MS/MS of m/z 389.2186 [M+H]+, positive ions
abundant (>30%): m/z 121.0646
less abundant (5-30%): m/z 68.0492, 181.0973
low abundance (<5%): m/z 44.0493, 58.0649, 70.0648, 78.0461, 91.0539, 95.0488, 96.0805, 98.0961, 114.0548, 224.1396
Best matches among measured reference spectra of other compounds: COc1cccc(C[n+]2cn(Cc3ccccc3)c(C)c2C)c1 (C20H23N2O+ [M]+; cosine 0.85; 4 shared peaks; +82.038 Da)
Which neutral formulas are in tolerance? C20H28N4O4 (+0.7 ppm), C18H36ClF2O2P (+1.0 ppm), C16H35F2N2O2PS (-3.0 ppm), C13H25FN10O3 (+4.7 ppm); 35 CHNOPSFCl formulas within 5 ppm
Molecular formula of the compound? C20H28N4O4
Assign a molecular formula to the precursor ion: C20H29N4O4+
Assigned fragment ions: 181.0973 C9H13N2O2+; 121.0646 C8H9O+; 98.0961 C6H12N+; 96.0805 C6H10N+; 91.0539 C7H7+; 68.0492 C4H6N+; 44.0493 C2H6N+
Is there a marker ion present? 121.0646 = methoxybenzyl; 91.0539 = benzyl/tropylium
Proposed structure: COc1ccc(CNC(=O)CN2CCC(N3C(=O)OC4CNCC43)CC2)cc1
Instrument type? Orbitrap ID-X
Energy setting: NCE 60
